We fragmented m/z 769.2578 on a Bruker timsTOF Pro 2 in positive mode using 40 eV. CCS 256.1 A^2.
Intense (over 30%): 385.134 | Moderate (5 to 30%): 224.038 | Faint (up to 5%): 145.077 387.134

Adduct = [2M+H]+
Formula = C19H20N4O3S
Smiles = O=C(NCCc1nc2ccccc2[nH]1)c1ccc(N2CCCS2(=O)=O)cc1
